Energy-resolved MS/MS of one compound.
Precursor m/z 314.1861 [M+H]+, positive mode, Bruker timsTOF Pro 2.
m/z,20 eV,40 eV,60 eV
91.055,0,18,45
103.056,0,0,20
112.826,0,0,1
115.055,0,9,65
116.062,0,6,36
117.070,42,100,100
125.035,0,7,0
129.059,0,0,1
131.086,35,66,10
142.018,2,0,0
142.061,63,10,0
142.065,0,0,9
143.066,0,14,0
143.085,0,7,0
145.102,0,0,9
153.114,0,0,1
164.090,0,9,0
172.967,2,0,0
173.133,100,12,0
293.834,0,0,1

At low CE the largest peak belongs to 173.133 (C13H17+); by high CE, 117.070 (C9H9+) is largest.
1. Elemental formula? C18H23N3O2
2. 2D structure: Cc1nnc(CC(=O)NC2CC(C)(C)CCc3ccccc32)o1
3. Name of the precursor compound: N-{7,7-dimethyl-6,7,8,9-tetrahydro-5H-benzo[7]annulen-5-yl}-2-(5-methyl-1,3,4-oxadiazol-2-yl)acetamide
